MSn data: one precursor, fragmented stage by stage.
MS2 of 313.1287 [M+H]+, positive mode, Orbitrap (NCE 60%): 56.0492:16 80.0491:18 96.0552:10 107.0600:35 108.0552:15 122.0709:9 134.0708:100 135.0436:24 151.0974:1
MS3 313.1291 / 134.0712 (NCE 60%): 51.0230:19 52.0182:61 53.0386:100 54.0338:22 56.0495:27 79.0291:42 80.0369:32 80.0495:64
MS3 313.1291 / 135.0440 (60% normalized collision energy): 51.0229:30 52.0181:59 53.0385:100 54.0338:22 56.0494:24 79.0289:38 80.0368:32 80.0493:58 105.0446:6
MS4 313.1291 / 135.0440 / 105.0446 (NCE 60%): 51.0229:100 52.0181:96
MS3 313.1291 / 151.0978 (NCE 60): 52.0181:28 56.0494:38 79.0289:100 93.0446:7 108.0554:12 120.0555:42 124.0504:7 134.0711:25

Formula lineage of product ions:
C16H17N4O3+, minus C9H9NO3 gives C7H8N3+
C16H17N4O3+, minus C8H10N4O gives C8H7O2+
C16H17N4O3+, minus C9H6O3 gives C7H11N4+
- Give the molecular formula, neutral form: C16H16N4O3
- Output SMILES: O=C(Cc1ccc2c(c1)OCO2)N1CC(Nc2ccncn2)C1
